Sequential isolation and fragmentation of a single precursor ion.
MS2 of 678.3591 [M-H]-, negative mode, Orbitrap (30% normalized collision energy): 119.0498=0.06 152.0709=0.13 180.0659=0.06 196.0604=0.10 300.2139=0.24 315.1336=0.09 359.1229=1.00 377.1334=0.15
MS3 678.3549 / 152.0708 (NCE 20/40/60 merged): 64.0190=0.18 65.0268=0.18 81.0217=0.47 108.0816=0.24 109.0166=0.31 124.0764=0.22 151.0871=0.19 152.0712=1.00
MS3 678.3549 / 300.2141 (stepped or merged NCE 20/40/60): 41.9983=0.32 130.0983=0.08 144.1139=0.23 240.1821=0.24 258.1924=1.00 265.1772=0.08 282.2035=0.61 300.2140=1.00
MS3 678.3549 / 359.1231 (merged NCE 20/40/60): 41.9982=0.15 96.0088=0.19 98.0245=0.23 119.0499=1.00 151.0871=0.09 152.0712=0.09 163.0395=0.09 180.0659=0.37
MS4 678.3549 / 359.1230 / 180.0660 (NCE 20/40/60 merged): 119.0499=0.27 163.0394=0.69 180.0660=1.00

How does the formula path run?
C30H48N9O9-, minus C22H38N8O7 gives C8H10NO2-
C30H48N9O9-, minus C18H22N2O7 gives C12H26N7O2-
Formula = C30H49N9O9
Smiles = CC(C)C(NC(=O)C(CC(=O)O)NC(=O)C(CCCCN)NC(=O)C(N)CCCN=C(N)N)C(=O)NC(Cc1ccc(O)cc1)C(=O)O
Name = Thymopentin
